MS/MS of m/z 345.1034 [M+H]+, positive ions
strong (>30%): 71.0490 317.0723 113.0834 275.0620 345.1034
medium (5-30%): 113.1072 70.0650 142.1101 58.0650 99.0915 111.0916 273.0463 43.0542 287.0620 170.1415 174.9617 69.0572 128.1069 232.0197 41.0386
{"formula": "C15H21ClN2O3S", "precursor_ion": "C15H22ClN2O3S+", "fragments": "317.0723 C13H18ClN2O3S+, 275.0620 C11H16ClN2O2S+, 113.1072 C6H13N2+, 113.0834 C6H11NO+, 71.0490 C4H7O+", "smiles": "O=S(=O)(c1cccc(Cl)c1)N1CCCN(C2CCOC2)CC1", "instrument": "Orbitrap ID-X", "collision_energy": "45% (normalized)"}
